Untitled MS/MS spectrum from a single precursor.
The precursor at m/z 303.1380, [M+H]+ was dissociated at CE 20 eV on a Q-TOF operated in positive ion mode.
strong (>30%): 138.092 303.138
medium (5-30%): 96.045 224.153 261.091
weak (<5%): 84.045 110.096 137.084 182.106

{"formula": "C13H22N2O4S", "smiles": "C1C(=O)N(C2CC2C)CC1NC(=O)C(C)(C)S(C)(=O)=O"}
